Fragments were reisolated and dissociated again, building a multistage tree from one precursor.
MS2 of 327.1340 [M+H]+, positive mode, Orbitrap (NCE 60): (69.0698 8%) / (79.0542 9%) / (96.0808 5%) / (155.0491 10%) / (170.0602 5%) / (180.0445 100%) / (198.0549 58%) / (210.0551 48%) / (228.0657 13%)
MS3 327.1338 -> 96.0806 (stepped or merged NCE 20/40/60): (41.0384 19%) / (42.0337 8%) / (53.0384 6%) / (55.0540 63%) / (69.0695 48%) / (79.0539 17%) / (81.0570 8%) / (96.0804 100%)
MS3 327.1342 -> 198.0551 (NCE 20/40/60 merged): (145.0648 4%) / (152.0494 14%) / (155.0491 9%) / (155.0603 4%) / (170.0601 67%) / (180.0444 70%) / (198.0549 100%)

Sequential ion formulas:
C18H19N2O4+ -(C12H9NO4)-> C6H10N+
C18H19N2O4+ -(C6H11NO2)-> C12H8NO2+
Formula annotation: C18H18N2O4
Molecule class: Isoquinolones and derivatives
Proposed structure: O=C(CCCCCN1C(=O)c2cccc3cccc(c23)C1=O)NO
Best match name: scriptaid
